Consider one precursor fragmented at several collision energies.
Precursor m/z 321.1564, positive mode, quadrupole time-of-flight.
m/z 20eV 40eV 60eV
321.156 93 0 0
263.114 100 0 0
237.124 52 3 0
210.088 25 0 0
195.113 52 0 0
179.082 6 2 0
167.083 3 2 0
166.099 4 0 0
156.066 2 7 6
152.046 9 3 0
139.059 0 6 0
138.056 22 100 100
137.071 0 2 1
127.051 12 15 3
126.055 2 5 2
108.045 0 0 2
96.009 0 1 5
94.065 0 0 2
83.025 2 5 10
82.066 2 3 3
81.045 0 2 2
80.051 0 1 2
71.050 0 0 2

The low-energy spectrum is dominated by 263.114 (C12H15N4O3+), the high-energy spectrum by 138.056 (C7H8NO2+).
Which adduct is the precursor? [M+H]+. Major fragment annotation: 263.114 C12H15N4O3+; 237.124 C12H17N2O3+; 210.088 C9H12N3O3+; 195.113 C10H15N2O2+; 138.056 C7H8NO2+; 127.051 C5H7N2O2+. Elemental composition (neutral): C15H20N4O4. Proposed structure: CC1CN(C(=O)c2cc(CCC)on2)CC(c2nc(C)no2)O1. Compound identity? (2R,6R)-2-methyl-6-(3-methyl-1,2,4-oxadiazol-5-yl)-4-(5-propyl-1,2-oxazole-3-carbonyl)morpholine.
